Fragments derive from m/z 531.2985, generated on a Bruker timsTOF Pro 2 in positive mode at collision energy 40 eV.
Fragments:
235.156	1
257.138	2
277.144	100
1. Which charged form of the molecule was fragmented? [2M+Na]+
2. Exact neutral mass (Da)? 254.1543
3. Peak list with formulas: 277.144 C12H19FN4NaO+
4. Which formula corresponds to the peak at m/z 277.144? C12H19FN4NaO+
5. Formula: C12H19FN4O
6. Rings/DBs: 5
7. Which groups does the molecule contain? alcohol, tertiary amine, pyrrolidine
8. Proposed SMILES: C1(CO)CC(F)CN1Cc1nnc(C)n1C1CC1
9. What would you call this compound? [(2S,4S)-1-[(4-cyclopropyl-5-methyl-4H-1,2,4-triazol-3-yl)methyl]-4-fluoropyrrolidin-2-yl]methanol
